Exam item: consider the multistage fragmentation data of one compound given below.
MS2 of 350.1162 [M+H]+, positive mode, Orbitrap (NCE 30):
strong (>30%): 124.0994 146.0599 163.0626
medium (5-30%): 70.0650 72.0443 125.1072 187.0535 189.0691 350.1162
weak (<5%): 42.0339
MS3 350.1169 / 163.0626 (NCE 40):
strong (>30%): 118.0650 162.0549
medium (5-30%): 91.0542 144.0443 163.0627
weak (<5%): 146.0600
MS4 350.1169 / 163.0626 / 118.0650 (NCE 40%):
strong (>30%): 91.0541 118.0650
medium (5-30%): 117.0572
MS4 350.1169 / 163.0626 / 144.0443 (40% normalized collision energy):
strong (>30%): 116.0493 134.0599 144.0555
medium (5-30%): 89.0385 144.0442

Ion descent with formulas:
C16H20N3O4S+, minus C7H11N2O2S gives C9H9NO2+, minus CHO2 gives C8H8N+
C16H20N3O4S+, minus C7H11N2O2S gives C9H9NO2+, minus H3O gives C9H6NO+
Q: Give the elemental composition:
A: C16H19N3O4S
Q: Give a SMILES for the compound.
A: CCn1nc(C)c(S(=O)(=O)N2CCc3cc(C(=O)O)ccc32)c1C
